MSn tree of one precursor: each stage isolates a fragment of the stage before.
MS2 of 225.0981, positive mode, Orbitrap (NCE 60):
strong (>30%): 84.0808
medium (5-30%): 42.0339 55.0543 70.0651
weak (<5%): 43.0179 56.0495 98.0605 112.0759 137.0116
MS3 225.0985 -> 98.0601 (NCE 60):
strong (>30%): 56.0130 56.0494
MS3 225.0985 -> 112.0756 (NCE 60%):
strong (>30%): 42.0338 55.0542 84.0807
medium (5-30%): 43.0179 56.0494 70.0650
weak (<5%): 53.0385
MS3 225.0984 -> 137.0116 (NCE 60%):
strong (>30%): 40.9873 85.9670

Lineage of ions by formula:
C9H13N4O3+ -(C4H5N3O2)-> C5H8NO+
C9H13N4O3+ -(C3H3N3O2)-> C6H10NO+
{"adduct": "[M+H]+", "formula": "C9H12N4O3", "smiles": "O=C(O)c1cn(CC(=O)N2CCCC2)nn1"}
